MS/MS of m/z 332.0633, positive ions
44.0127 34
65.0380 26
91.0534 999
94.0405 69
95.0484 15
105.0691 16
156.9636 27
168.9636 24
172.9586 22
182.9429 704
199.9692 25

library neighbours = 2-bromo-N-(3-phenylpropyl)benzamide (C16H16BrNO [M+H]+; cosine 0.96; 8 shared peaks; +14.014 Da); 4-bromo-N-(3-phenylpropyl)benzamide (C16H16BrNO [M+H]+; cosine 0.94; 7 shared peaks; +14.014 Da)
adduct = [M+H]+
formula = C17H18BrNO
smiles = O=C(NCCCCc1ccccc1)c1cccc(Br)c1
instrument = Orbitrap ID-X
collision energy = NCE 60%
